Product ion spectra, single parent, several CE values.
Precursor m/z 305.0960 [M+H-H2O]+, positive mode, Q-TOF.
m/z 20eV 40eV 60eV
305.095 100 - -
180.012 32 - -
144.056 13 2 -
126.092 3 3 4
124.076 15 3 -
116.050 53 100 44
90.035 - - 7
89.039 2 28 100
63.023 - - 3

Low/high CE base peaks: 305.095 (C15H17N2O3S+) / 89.039 (C7H5+).
Fragments	180.012 C8H6NO2S+; 124.076 C7H10NO+; 116.050 C8H6N+; 89.039 C7H5+
Formula	C15H18N2O4S
Smiles	Cc1ccc(C#N)cc1S(=O)(=O)N1CCCC1CCC(=O)O
